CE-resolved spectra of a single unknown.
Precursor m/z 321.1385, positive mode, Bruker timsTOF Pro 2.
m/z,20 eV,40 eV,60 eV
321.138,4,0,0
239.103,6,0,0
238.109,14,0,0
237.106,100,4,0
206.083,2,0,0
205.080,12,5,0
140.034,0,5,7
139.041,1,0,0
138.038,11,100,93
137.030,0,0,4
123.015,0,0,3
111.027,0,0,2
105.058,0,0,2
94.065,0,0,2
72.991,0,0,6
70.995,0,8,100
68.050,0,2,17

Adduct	[M+H]+
Formula	C15H20N4O2S
Smiles	COC1CC(c2nc(C)no2)N(Cc2csc(C3CC3)n2)C1
